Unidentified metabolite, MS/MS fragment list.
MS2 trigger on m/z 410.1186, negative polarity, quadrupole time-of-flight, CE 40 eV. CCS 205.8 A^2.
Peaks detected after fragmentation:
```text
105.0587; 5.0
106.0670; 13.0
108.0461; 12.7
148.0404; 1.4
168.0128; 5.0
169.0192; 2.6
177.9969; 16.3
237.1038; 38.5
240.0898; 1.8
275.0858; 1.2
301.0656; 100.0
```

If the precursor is [M-H]-, then M = 410.1186 + 1.0073 = 411.1259 Da.
Taking C21H21N3O4S from the 176 candidates at 10 ppm (+1.5 ppm error, RDBE 13).
Identify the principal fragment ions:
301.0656 C15H13N2O3S-, loss of C6H7NO
177.9969 C8H4NO2S-, loss of C13H16N2O2
168.0128 C7H6NO2S-, loss of C14H14N2O2
108.0461 C6H6NO-, loss of C15H14N2O3S
106.0670 C7H8N-, loss of C14H12N2O4S
105.0587 C7H7N-, loss of C14H13N2O4S
The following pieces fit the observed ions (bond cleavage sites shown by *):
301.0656 *C(=O)Nc1ccc(C)c(S(=O)(=O)Nc2cccc(C)c2)c1
168.0128 *S(=O)(=O)Nc1cccc(C)c1
108.0461 *c1cc(C2CC2)on1
106.0670 *Nc1cccc(C)c1
ID: Cc1cccc(NS(=O)(=O)c2cc(NC(=O)c3cc(C4CC4)on3)ccc2C)c1  FORMULA: C21H21N3O4S
